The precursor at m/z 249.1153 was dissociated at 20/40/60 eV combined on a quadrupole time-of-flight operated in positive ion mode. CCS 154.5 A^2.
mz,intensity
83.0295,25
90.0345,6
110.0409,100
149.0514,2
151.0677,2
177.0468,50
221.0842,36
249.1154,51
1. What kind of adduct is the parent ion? [M+H]+
2. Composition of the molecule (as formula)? C12H13FN4O
3. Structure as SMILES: CCOc1cc(NCc2ncccc2F)ncn1
4. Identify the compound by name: 6-ethoxy-N-[(3-fluoropyridin-2-yl)methyl]pyrimidin-4-amine
